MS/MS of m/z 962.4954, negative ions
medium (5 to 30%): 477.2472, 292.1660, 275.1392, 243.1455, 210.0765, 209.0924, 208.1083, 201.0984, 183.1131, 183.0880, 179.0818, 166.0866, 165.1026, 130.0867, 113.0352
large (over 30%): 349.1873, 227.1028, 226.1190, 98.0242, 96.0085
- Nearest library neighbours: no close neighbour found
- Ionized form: [M-H]-
- Assigned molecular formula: C43H69N11O14
- Assigned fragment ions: 227.1028 C10H15N2O4-, 226.1190 C10H16N3O3-, 209.0924 C10H13N2O3-, 208.1083 C10H14N3O2-, 130.0867 C6H12NO2-
- Enter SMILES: O=C(NC(CC(N)=O)C(=O)NC(CC(C)C)C(=O)O)C(CC(C)C)NC(=O)C(CC(N)=O)NC(=O)C(C)NC(=O)CNC(=O)C(CO)NC(=O)C(CC(C)C)NC(=O)C(N)Cc1ccc(O)cc1
- Name: Carcinoembryonic Antigen CEA
- MS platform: Orbitrap ID-X
- Energy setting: 45% (normalized)
